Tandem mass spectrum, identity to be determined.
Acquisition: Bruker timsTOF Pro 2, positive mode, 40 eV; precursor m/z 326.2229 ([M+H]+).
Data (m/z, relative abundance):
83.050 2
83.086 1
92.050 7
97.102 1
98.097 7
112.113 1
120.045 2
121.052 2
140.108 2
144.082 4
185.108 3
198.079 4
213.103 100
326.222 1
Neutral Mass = 325.2154
Precursor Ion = C20H28N3O+
Fragments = 213.103 C13H13N2O+, 98.097 C6H12N+, 92.050 C6H6N+
Formula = C20H27N3O
Rdbe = 9
Groups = amide; pyridine
Smiles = Cc1cc(C(=O)N2CC(C(C)(C)C)C2)c(C)n1Cc1ccncc1
